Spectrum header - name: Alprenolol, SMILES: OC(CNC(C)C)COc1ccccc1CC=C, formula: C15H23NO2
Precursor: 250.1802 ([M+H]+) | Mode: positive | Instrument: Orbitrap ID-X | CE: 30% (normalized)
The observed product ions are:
peak_list = {56.049: 52, 58.065: 11, 72.081: 94, 74.060: 73, 91.054: 15, 98.096: 46, 107.049: 7, 116.107: 100, 117.070: 5, 119.049: 7, 131.049: 10, 145.065: 11, 145.101: 8, 147.080: 21, 173.096: 31, 250.180: 61}
